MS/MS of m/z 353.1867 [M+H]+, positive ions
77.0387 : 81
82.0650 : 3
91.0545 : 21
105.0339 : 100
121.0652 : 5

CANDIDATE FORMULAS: C21H24N2O3 (+2.1 ppm), C16H25ClN6O (+4.5 ppm), C16H33ClN2S2 (+5.8 ppm), C21H27ClF2 (+7.1 ppm), C11H28N8OS2 (-9.4 ppm); 47 CHNOPSFCl formulas within 10 ppm
FORMULA: C21H24N2O3
DIAGNOSTIC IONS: 105.0339 = benzoyl, 91.0545 = benzyl/tropylium, 77.0387 = phenyl
SMILES: COC(C(=O)NC1CCN(C(=O)c2ccccc2)CC1)c1ccccc1
INSTRUMENT: Bruker timsTOF Pro 2
COLLISION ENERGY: 60 eV
CCS: 183.6
